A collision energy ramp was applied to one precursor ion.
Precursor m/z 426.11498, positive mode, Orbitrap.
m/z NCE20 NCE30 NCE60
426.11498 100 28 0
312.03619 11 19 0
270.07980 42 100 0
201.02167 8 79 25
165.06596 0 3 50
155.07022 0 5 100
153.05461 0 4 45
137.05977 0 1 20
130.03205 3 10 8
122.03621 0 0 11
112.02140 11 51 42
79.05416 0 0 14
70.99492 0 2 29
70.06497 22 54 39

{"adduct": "[M+H]+", "fragments": "270.07980 C12H16NO4S+, 201.02167 C8H9O4S+, 137.05977 C8H9O2+, 122.03621 C7H6O2+, 112.02140 C5H6NS+, 79.05416 C6H7+, 70.06497 C4H8N+", "formula": "C18H23N3O5S2", "name": "1-[(3,4-DIMETHOXYPHENYL)SULFONYL]-N-[(2-METHYL-1,3-THIAZOL-4-YL)METHYL]PROLINAMIDE", "smiles": "COc1ccc(S(=O)(=O)N2CCCC2C(=O)NCc2csc(C)n2)cc1OC"}
